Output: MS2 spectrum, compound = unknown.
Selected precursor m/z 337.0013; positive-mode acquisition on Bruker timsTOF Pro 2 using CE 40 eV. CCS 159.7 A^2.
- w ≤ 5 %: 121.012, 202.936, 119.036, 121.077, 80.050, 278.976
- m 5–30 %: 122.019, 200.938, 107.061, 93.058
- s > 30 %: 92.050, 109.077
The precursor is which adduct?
[M+H]+
Give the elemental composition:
C14H13BrN2OS
Substance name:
2-[(4-bromophenyl)sulfanyl]-N-[(pyridin-2-yl)methyl]acetamide
SMILES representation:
C(Sc1ccc(Br)cc1)C(=O)NCc1ccccn1
